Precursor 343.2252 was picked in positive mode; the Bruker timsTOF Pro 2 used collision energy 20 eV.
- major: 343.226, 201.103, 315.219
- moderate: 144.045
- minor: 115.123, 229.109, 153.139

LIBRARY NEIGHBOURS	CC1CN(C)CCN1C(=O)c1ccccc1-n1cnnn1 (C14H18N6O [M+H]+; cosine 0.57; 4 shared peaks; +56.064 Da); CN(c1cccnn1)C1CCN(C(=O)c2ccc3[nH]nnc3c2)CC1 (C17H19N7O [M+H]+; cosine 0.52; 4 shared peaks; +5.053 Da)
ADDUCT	[M+H]+
NEUTRAL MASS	342.2168
FORMULA	C18H26N6O
PRECURSOR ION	C18H27N6O+
SMILES	CN1CCCN(CCCNC(=O)c2ccc(-n3ccnn3)cc2)CC1
NAME	N-[3-(4-methyl-1,4-diazepan-1-yl)propyl]-4-(1H-1,2,3-triazol-1-yl)benzamide
